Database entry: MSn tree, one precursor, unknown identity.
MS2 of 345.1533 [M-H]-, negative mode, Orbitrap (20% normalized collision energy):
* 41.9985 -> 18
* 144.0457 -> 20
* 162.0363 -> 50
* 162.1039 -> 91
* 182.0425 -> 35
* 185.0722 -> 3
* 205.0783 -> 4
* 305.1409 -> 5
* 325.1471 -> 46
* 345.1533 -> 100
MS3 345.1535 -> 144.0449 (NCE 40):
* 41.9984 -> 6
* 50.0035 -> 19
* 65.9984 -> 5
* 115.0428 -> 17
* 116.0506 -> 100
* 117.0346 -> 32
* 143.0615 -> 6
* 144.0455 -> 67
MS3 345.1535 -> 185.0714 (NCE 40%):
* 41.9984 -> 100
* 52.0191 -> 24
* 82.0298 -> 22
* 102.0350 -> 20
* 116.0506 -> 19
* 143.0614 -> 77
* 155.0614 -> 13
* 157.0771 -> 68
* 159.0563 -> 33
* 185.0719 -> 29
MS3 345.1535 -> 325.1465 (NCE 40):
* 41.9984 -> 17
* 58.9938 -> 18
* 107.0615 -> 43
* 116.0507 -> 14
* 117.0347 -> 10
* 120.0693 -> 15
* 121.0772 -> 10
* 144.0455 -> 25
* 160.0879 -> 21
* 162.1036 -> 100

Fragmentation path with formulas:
C18H19F2N4O- -(C9H13F2N3)-> C9H6NO-
C18H19F2N4O- -(C7H10F2N2)-> C11H9N2O-
C18H19F2N4O- -(FH)-> C18H18FN4O-
Predicted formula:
C18H20F2N4O
In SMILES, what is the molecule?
C(NC(=O)N1CCn2nc(C3CC3)cc2C1)(c1ccccc1)C(F)F
